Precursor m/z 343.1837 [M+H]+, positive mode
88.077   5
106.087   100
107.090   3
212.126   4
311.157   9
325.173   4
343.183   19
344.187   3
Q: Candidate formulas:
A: C17H24F2N2O3 (+2.7 ppm), C15H26F4N2S (+3.3 ppm), C22H27ClO (+4.0 ppm), C17H27ClF4 (+7.8 ppm), C12H23ClN10 (-9.2 ppm); 45 CHNOPSFCl formulas within 10 ppm
Q: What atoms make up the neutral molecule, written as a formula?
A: C17H24F2N2O3
Q: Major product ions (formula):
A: 311.157 C16H21F2N2O2+, 106.087 C4H12NO2+, 88.077 C4H10NO+
Q: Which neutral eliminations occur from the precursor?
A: CH4O (methanol) to 311.157
Q: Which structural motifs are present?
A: alcohol, methoxy, urea, benzene ring, aryl fluoride
Q: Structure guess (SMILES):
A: COCC(O)CNC(=O)NCC1(c2ccc(F)cc2F)CCCC1
Q: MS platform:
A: Bruker timsTOF Pro 2
Q: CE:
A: 20 eV
Q: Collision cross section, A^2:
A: 176.1
